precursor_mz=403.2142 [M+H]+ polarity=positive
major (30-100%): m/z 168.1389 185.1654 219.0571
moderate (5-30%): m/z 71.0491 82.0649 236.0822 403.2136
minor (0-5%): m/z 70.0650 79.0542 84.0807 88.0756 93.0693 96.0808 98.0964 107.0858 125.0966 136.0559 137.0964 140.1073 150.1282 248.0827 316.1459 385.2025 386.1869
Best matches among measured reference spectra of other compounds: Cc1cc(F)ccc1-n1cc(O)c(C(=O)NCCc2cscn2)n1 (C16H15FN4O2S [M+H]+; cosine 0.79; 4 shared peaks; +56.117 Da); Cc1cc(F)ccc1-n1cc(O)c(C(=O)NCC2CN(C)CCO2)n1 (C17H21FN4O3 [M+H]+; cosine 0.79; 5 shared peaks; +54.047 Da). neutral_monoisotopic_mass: 402.2067. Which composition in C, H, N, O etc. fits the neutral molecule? C21H27FN4O3. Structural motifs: amide; primary amine; benzene ring; piperidine; pyrazole; aryl fluoride. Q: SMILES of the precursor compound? Cc1cc(F)ccc1-n1cc(O)c(C(=O)N2CCC(C3OCCCC3N)CC2)n1. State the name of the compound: 3-[4-(3-aminooxan-2-yl)piperidine-1-carbonyl]-1-(4-fluoro-2-methylphenyl)-1H-pyrazol-4-ol. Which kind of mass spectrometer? Bruker timsTOF Pro 2. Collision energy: 40 eV. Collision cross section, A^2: 202.3.
